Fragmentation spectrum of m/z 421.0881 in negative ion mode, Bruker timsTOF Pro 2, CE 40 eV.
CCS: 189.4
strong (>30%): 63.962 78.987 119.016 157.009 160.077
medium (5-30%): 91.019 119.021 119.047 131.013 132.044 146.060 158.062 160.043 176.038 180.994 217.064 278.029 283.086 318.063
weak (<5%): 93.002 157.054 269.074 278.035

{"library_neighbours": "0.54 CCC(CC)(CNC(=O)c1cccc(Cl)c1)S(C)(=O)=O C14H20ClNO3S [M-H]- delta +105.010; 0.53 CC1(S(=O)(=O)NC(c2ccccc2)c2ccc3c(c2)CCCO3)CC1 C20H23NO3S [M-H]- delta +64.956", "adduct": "[M+HCOO]-", "neutral_mass": "376.0904", "formula": "C15H18F2N2O5S", "fragments": "119.016 C4H7O2S-; 78.987 CH3O2S-; 63.962 O2S-", "smiles": "CNC(=O)CC1CS(=O)(=O)CCN1Cc1cccc2c1OC(F)(F)O2"}
